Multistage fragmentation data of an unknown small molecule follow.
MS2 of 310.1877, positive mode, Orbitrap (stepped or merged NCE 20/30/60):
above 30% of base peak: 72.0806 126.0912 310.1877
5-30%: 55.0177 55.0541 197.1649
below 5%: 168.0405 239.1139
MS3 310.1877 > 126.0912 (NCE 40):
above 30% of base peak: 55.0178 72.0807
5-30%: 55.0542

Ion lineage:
C14H24N5O3+ -(C7H12N4O2)-> C7H12NO+
ADDUCT: [M+H]+
FORMULA: C14H23N5O3
SMILES: CC(C)(CNC(=O)CCn1cc([N+](=O)[O-])cn1)N1CCCC1
